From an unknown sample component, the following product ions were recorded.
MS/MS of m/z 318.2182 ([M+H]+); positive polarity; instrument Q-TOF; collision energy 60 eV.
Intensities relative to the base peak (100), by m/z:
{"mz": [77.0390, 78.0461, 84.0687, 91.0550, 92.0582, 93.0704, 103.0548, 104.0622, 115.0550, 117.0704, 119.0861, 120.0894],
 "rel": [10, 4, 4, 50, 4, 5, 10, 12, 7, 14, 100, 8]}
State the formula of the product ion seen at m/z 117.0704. C9H9+. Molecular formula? C18H27N3O2. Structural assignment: Cc1ccc(C)c(CN2CCN(C3(C(N)=O)CCOC3)CC2)c1.
